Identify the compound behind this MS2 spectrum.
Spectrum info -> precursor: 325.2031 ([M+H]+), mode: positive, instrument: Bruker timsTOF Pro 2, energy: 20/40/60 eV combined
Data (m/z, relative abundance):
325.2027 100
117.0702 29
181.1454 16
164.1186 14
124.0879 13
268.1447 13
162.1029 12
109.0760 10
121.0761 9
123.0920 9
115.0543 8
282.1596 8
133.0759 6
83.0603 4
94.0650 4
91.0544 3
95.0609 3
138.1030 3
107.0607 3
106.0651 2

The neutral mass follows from [M+H]+ as 325.2031 - 1.0073 = 324.1958 Da.
We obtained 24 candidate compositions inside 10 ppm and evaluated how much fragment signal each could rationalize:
C16H25FN4O2 -1.0 ppm, 88%
C19H24N4O +2.5 ppm, 100%
C12H21FN10 +7.3 ppm, 93%
Of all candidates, C19H24N4O explains the product ions best (+2.5 ppm, RDBE 10).
With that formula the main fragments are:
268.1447 C16H18N3O+, loss of C3H7N
181.1454 C9H17N4+, loss of C10H8O
164.1186 C9H14N3+, loss of C10H11NO
124.0879 C6H10N3+, loss of C13H15NO
117.0702 C9H9+, loss of C10H16N4O
Candidate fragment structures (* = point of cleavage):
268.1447 *C(NC(=O)C1Cc2ccccc2C1)C(*)c1cncn1C
181.1454 *NC1CN(C)CC1c1cncn1C
164.1186 *C1CN(C)CC1c1cncn1C
117.0702 *C1Cc2ccccc2C1
Structure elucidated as CN1CC(NC(=O)C2Cc3ccccc3C2)C(c2cncn2C)C1; its formula is C19H24N4O.
